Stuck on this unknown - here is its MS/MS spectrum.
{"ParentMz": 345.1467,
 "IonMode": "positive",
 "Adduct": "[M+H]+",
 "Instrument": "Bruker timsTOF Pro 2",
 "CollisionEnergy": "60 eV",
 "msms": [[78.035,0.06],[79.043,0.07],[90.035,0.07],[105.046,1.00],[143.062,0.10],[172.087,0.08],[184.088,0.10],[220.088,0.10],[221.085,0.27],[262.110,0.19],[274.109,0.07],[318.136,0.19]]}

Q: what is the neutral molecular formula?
C19H16N6O
Give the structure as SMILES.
n1c(-c2cccnc2)nc(C)c(C)c1Oc1ccc(-n2cncn2)cc1
